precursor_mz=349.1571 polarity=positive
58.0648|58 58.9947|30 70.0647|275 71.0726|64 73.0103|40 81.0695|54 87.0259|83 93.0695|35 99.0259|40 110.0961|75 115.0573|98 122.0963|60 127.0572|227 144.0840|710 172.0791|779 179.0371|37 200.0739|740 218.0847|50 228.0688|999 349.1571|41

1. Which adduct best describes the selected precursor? [M+H]+
2. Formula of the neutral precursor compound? C18H24N2O3S
3. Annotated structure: CCC1SC(CC)C(=O)N(CC(=O)Nc2cccc(C)c2C)C1=O
4. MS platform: Orbitrap ID-X
5. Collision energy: NCE 15/20/60 merged
